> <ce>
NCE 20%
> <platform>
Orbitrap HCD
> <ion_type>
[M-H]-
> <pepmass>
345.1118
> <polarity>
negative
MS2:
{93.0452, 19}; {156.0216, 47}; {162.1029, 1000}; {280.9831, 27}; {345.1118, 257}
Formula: C17H19ClN4O2
Smiles: COc1cc(NC(=O)N2CCN(c3ccncc3)CC2)ccc1Cl
